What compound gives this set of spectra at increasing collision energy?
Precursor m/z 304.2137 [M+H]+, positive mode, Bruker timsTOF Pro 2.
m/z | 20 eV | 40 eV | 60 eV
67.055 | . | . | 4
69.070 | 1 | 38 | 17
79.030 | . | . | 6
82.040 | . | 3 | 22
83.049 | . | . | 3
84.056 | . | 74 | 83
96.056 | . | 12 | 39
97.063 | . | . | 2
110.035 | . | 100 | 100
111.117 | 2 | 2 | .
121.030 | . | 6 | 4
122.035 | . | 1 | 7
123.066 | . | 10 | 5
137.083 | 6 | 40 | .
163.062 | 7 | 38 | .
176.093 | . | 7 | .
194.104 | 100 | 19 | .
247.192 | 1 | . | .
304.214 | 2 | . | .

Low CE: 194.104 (C8H12N5O+) most intense. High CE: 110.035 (C4H4N3O+) most intense.
Peak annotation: 194.104 C8H12N5O+, 163.062 C7H7N4O+, 137.083 C6H9N4+, 110.035 C4H4N3O+, 96.056 C4H6N3+, 84.056 C3H6N3+, 82.040 C3H4N3+, 69.070 C5H9+. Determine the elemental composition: C16H25N5O. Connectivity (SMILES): CN(C(=O)Nc1ccn(CCC#N)n1)C1CCCCCCC1.
